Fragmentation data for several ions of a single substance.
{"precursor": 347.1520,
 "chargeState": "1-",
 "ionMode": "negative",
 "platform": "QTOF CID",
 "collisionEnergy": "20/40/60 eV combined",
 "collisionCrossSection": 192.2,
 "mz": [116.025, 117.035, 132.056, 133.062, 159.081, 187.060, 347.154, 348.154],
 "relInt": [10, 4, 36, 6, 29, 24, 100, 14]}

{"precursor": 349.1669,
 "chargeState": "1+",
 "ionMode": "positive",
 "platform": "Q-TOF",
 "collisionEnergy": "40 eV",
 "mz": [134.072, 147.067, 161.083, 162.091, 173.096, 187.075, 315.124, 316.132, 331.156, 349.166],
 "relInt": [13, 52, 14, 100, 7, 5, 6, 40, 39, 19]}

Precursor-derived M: 348.1593 from 347.1520 as [M-H]-; 348.1596 from 349.1669 as [M+H]+.
What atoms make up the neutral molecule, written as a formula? C20H20N4O2. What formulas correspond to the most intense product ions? from the [M-H]- precursor, 159.081 C11H11O-; 132.056 C7H6N3-; 116.025 C6H2N3-. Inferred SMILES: c12ccncc1n(C)c(CNC(=O)c1oc3c(C)ccc(C)c3c1C)n2. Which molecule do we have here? 3,4,7-trimethyl-N-({3-methyl-3H-imidazo[4,5-c]pyridin-2-yl}methyl)-1-benzofuran-2-carboxamide.
